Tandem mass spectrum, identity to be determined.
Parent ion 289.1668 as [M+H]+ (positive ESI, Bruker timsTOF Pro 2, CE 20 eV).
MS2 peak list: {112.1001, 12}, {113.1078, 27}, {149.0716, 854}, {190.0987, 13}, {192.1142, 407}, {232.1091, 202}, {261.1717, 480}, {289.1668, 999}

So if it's [M+H]+, the molecule itself is 289.1668 - 1.0073 = 288.1595 Da.
Note: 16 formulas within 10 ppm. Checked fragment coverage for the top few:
C7H22ClFN8O +2.1 ppm, 31%
C15H20N4O2 +3.1 ppm, 100%
C15H28OS2 +4.7 ppm, 24%
C8H17FN10O +8.5 ppm, 65%
Formula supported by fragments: C15H20N4O2, +3.1 ppm, RDBE 8.
Reading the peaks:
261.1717 C14H21N4O+, loss of carbon monoxide (CO)
232.1091 C12H14N3O2+, loss of C3H7N
192.1142 C10H14N3O+, loss of C5H7NO
149.0716 C8H9N2O+, loss of C7H12N2O
Fragment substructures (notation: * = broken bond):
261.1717 *CN(CCN(*)C1CC1)C(=O)c1[nH]nc2c1CCCC2
232.1091 *CCN(CC(*)=O)C(=O)c1[nH]nc2c1CCCC2
149.0716 *C(=O)c1[nH]nc2c1CCCC2
This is 1-cyclopropyl-4-(4,5,6,7-tetrahydro-2H-indazole-3-carbonyl)piperazin-2-one (C15H20N4O2): O=C(c1[nH]nc2c1CCCC2)N1CCN(C2CC2)C(=O)C1
